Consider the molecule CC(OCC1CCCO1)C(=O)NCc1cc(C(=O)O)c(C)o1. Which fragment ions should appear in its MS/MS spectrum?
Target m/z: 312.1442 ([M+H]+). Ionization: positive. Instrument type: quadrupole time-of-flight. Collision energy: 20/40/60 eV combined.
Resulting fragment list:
79.0185 3 C5H3O+
85.0651 2 C5H9O+
93.0341 3 C6H5O+
121.0291 30 C7H5O2+
129.0918 7 C7H13O2+
139.0400 100 C7H7O3+
174.1132 5 C8H16NO3+
